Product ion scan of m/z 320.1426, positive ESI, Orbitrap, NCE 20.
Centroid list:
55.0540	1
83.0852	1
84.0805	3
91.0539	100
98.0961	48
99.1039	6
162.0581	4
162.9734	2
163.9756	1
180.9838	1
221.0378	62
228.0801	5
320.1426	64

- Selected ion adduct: [M+H]+
- Losses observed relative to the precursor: C7H8 (toluene) to 228.0801
- What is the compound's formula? C16H21N3O2S
- Substructure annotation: sulfonamide, benzene ring, piperidine, pyrazole
- SMILES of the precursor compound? C1CC(C)CN(S(=O)(=O)c2cnn(Cc3ccccc3)c2)C1
